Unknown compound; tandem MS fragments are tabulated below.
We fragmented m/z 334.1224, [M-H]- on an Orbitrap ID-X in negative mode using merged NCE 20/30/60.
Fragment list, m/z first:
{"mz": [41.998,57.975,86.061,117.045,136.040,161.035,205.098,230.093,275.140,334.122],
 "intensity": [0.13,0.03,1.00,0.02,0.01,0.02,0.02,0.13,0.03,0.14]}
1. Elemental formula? C16H21N3O3S
2. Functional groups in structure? amide, aniline nitrogen, benzene ring, morpholine
3. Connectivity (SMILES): O=C(c1ccccc1NC(=S)NC(=O)C(C)C)N1CCOCC1
